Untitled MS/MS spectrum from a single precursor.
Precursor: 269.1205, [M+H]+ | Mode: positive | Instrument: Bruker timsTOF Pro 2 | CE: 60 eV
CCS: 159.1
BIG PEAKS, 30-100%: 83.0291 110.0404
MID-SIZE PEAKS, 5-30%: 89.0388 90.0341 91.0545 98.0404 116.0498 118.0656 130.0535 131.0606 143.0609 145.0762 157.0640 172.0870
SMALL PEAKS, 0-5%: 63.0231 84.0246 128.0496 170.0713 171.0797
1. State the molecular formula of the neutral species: C15H13FN4
2. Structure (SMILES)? c1cc2ncnc(NCc3ncccc3F)c2cc1C
